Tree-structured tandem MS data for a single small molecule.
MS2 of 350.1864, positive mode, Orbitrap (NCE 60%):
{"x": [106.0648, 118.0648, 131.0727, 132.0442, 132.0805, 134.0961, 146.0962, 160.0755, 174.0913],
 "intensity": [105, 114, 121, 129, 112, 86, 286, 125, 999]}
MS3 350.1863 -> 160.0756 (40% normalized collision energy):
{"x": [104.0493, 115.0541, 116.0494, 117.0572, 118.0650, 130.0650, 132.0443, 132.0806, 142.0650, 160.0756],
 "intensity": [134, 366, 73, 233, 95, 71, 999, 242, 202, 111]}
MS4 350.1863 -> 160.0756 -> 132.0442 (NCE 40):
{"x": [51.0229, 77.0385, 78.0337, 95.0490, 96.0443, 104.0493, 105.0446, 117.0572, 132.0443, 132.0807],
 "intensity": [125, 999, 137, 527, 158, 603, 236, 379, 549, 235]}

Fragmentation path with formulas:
C21H24N3O2+ -(C11H14N2O)-> C10H10NO+ -(C2H4)-> C8H6NO+
Adduct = [M+H]+
Formula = C21H23N3O2
Smiles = Cc1ccc(N2CC(NC(=O)N3CCCc4ccccc43)CC2=O)cc1
